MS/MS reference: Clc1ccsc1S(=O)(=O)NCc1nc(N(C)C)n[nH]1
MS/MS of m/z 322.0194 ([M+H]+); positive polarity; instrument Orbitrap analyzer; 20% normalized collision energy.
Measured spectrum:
#Ion m/z	rel. int.
322.0196	0.758
204.0551	0.293
143.0928	0.456
125.0821	1.000
